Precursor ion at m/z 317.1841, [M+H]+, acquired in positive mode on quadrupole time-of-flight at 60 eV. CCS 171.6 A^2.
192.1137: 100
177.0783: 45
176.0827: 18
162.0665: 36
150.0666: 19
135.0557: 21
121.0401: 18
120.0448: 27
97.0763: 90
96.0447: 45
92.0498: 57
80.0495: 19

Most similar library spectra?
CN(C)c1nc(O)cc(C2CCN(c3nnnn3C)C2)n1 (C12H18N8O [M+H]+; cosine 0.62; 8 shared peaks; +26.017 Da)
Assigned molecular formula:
C14H20N8O
Formula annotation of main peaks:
192.1137 C10H14N3O+, 177.0783 C8H9N4O+, 176.0827 C9H10N3O+, 162.0665 C8H8N3O+, 150.0666 C7H8N3O+, 135.0557 C7H7N2O+, 121.0401 C6H5N2O+, 120.0448 C7H6NO+
Structure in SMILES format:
Cn1nnnc1N1CCC(c2cc(O)nc(N3CCCC3)n2)C1
Structure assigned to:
6-[1-(1-methyl-1H-1,2,3,4-tetrazol-5-yl)pyrrolidin-3-yl]-2-(pyrrolidin-1-yl)pyrimidin-4-ol
